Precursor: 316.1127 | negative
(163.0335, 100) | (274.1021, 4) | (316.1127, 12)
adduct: [M-H]-
candidate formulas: C16H19N3O2S (+0.6 ppm), C15H21ClFNO3 (+1.8 ppm), C14H21FNO4P (+2.4 ppm), C13H23ClF3NS (+2.5 ppm), C13H17F6NO (-4.6 ppm); 23 CHNOPSFCl formulas within 5 ppm
formula: C16H19N3O2S
precursor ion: C16H18N3O2S-
smiles: CC(=O)N1CCC(C(=O)Nc2nc3c(C)cccc3s2)CC1
instrument: Orbitrap ID-X
collision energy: NCE 45
